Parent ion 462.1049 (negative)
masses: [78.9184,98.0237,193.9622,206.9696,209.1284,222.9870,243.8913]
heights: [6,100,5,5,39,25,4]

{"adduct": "[M+HCOO]-", "formula": "C20H24BrN3O2", "precursor_ion": "C21H25BrN3O4-", "fragments": "222.9870 C9H8BrN2-; 209.1284 C11H17N2O2-; 206.9696 C9H6BrN-; 193.9622 C8H5BrN-; 98.0237 C4H4NO2-; 78.9184 Br-", "smiles": "O=C(NCc1cc2cc(Br)ccc2[nH]1)C1CC(=O)N(C2CCCCC2)C1", "instrument": "Bruker timsTOF Pro 2", "collision_energy": "60 eV", "ccs": "281.4"}
